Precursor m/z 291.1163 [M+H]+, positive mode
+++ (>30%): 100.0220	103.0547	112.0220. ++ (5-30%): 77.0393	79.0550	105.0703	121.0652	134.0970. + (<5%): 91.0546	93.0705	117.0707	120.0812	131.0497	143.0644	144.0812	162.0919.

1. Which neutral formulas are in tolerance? C15H18N2O2S (+0.4 ppm), C14H20ClFO3 (+1.8 ppm), C10H21F3N2S2 (-2.8 ppm), C10H19ClN6S (+3.4 ppm), C7H14F4N6O2 (-8.3 ppm); 37 CHNOPSFCl formulas within 10 ppm
2. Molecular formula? C15H18N2O2S
3. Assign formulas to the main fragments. 112.0220 C5H6NS+; 103.0547 C8H7+; 100.0220 C4H6NS+
4. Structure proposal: CN(CCc1nccs1)C(=O)C(CO)c1ccccc1
5. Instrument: Bruker timsTOF Pro 2
6. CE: 40 eV
7. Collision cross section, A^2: 165.8
